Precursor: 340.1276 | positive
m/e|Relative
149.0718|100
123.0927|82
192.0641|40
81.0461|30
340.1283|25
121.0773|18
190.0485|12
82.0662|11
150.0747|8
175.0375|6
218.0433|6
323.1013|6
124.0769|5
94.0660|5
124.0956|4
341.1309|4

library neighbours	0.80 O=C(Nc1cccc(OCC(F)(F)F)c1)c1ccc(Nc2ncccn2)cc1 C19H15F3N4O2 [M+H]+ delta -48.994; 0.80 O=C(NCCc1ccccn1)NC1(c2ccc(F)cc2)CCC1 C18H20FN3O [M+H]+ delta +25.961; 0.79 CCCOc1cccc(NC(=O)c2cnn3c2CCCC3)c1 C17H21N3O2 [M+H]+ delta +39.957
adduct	[M+H]+
formula	C16H16F3N3O2
rdbe	9
groups	amide; benzene ring; pyrazole; trifluoromethyl
smiles	FC(F)(F)COc1cccc(NC(=O)c2cnn3c2CCCC3)c1
instrument	Bruker timsTOF Pro 2
collision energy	40 eV
ccs	173.6
